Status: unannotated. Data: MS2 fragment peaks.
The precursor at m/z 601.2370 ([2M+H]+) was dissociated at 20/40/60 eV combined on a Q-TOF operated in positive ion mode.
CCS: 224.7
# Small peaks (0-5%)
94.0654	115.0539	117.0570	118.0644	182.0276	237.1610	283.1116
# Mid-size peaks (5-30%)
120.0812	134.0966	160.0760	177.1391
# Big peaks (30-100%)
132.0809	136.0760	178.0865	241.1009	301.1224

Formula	C13H20N2O4S
Smiles	CCN(C)S(=O)(=O)Nc1ccc(C(C)CC(=O)O)cc1
